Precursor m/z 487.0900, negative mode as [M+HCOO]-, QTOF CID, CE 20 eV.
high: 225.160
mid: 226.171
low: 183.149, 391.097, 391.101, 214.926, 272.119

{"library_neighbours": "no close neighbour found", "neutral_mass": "442.0926", "formula": "C19H27BrN2O3S", "precursor_ion": "C20H28BrN2O5S-", "fragments": "225.160 C12H21N2O2-, 183.149 C10H19N2O-", "smiles": "N(CC1CCCN(C(=O)CS(=O)Cc2ccc(Br)cc2)C1)C(=O)C(C)C"}
